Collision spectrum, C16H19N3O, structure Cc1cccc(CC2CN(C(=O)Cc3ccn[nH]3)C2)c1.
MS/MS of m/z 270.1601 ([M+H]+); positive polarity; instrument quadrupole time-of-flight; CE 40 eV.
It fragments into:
Strong [over 30%] at m/z 81.0461 [C4H5N2+]	105.0713 [C8H9+]	130.0789 [C10H10+]	145.1021 [C11H13+].
Medium [5 to 30%] at m/z 109.0407 [C5H5N2O+]	117.0708 [C9H9+]	129.0706 [C10H9+]	143.0863 [C11H11+].
